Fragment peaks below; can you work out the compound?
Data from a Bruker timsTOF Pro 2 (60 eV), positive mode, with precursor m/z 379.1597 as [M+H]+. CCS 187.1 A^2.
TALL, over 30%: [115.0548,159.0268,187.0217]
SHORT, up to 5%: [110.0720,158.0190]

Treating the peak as [M+H]+ leaves a neutral of 379.1597 - 1.0073 = 378.1524 Da.
Elemental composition C21H22N4OS (+2.6 ppm, RDBE 13), picked from 106 formulas within 10 ppm.
How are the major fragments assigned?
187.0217 C11H7OS+, loss of C10H16N4
159.0268 C10H7S+, loss of C11H16N4O
Fragment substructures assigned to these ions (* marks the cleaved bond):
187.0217 *C(=O)c1sccc1-c1ccccc1
159.0268 *c1sccc1-c1ccccc1
Everything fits CN(c1cccnn1)C1CCN(C(=O)c2sccc2-c2ccccc2)CC1, a C21H22N4OS molecule.
